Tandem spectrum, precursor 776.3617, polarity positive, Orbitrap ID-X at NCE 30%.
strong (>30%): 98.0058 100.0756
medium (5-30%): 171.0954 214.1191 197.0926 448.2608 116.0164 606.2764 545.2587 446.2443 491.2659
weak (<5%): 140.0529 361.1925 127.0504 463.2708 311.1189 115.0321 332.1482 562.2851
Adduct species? [M+H]+. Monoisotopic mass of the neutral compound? 775.3550. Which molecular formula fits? C40H53N7O5S2. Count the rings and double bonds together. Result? 18. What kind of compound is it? Organic acids and derivatives > Carboxylic acids and derivatives > Amino acids, peptides, and analogues. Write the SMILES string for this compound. C(CC(NC(=O)N(C)Cc1csc(C(C)C)n1)C(=O)NC(CCC(Cc1ccccc1)NC(=O)OCc1cncs1)Cc1ccccc1)N1CCOCC1. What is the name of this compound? Cobicistat.
